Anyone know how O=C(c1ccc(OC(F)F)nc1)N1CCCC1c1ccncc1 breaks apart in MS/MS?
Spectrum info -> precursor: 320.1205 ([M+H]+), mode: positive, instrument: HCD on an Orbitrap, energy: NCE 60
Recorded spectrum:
m/z=80.0492, I=77 / m/z=94.0649, I=12 / m/z=122.0235, I=100 / m/z=130.0650, I=27 / m/z=132.0807, I=18 / m/z=147.0916, I=6 / m/z=172.0206, I=30 / m/z=175.0869, I=5
